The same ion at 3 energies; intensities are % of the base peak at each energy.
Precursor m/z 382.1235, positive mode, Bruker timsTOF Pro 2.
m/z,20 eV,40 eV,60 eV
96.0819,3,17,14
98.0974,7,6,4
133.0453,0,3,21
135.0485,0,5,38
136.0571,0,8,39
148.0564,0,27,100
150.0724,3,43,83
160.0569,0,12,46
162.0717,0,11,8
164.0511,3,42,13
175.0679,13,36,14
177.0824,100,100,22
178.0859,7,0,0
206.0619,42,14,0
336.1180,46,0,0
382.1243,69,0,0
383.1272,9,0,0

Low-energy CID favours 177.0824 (C10H10FN2+), whereas high-energy CID favours 148.0564 (C9H7FN+).
Adduct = [M+H]+
Formula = C17H20FN3O4S
Smiles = O=C(O)C(Cc1c[nH]c2cc(F)ccc12)NS(=O)(=O)N1CC2CCC1C2
